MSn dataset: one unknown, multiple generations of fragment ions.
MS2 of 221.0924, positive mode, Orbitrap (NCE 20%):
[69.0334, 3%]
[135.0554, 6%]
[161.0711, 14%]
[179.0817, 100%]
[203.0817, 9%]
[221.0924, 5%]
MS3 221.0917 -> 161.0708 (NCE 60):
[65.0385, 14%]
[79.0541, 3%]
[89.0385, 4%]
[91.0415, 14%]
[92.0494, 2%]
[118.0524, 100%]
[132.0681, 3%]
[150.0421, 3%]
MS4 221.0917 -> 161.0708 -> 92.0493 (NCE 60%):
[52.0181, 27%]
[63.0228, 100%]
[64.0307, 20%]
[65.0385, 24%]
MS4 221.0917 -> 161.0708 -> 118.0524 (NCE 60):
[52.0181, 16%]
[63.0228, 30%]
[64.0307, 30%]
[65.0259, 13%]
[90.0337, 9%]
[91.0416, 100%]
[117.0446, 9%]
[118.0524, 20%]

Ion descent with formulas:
C11H13N2O3+ -(C2H4O2)-> C9H9N2O+ -(C3H3NO)-> C6H6N+
C11H13N2O3+ -(C2H4O2)-> C9H9N2O+ -(C2H3O)-> C7H6N2+
adduct	[M+H]+
formula	C11H12N2O3
smiles	C1C(=O)Nc2cc(C(=O)O)ccc2NC1C
